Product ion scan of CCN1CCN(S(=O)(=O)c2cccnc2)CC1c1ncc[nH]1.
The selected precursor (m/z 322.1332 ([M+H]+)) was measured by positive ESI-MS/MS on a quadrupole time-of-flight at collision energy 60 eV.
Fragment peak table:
# weak (≤ 5 %)
82.0658 / 84.0817 / 110.0847
# medium (5–30 %)
69.0456 / 81.0454 / 82.0529 / 95.0612 / 97.0764
# strong (> 30 %)
83.0612 / 96.0688 / 111.0925
CCS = 168.5
